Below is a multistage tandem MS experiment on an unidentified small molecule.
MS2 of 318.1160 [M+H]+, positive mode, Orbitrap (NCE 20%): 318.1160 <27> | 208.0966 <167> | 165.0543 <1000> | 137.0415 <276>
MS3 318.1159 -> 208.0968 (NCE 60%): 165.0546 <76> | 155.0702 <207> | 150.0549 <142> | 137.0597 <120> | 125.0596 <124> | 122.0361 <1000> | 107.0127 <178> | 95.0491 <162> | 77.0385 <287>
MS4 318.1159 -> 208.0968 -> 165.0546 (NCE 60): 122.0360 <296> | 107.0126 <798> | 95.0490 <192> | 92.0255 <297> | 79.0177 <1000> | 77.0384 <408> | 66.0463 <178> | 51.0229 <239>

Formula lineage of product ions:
C17H20NO3S+ -(C6H6S)-> C11H14NO3+ -(C2H5N)-> C9H9O3+
{"formula": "C17H19NO3S", "smiles": "COc1cc(OC)cc(C(=O)NCCSc2ccccc2)c1"}
